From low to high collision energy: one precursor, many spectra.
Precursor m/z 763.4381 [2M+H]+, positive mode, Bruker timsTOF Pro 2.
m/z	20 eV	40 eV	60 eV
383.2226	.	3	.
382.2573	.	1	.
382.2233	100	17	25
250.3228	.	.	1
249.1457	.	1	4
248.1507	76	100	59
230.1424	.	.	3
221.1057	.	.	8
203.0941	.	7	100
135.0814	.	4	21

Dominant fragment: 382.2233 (C21H28N5O2+) at low energy, 203.0941 (C10H11N4O+) at high energy.
FRAGMENTS: 382.2233 C21H28N5O2+; 248.1507 C12H18N5O+; 203.0941 C10H11N4O+; 135.0814 C9H11O+
FORMULA: C21H27N5O2
SMILES: [nH]1nc(-c2c(C)nn(C)c2C)cc1C(=O)N(CC)C(C)c1cccc(OC)c1
